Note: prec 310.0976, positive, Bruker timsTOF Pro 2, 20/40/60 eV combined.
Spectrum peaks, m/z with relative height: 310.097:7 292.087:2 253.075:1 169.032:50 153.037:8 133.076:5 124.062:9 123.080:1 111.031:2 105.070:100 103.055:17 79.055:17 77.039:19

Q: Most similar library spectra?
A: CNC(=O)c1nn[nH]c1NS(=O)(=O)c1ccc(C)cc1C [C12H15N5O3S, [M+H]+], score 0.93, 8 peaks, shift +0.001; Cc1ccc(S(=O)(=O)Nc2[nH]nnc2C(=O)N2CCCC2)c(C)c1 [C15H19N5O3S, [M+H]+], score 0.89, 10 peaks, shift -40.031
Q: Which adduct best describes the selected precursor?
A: [M+H]+
Q: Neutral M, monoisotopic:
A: 309.0896
Q: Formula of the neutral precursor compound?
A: C12H15N5O3S
Q: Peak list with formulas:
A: 169.032 C8H9O2S+; 105.070 C8H9+; 77.039 C6H5+
Q: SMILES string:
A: CNC(=O)c1nn[nH]c1NS(=O)(=O)c1ccc(C)c(C)c1
